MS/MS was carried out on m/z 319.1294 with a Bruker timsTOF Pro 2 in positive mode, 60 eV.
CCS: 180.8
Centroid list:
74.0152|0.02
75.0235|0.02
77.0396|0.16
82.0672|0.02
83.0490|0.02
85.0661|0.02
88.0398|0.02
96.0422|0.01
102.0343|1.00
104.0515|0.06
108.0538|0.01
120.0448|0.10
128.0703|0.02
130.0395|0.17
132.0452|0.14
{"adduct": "[M+H]+", "diagnostic_ions": "77.0396 = phenyl", "formula": "C16H18N2O5", "rdbe": "9", "groups": "carboxylic acid, amide, nitrile, benzene ring", "smiles": "N#Cc1ccc(OCC(=O)N(CC(=O)O)C2CCOCC2)cc1"}
